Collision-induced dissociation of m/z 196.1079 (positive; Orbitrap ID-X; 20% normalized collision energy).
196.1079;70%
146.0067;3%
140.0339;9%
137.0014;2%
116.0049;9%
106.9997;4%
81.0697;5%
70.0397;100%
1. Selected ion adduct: [M+H]+
2. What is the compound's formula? C9H13N3O2
3. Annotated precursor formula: C9H14N3O2+
4. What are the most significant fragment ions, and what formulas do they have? 81.0697 C6H9+, 70.0397 C2H4N3+
5. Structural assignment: C1(C(=O)O)CCCCC1n1cncn1
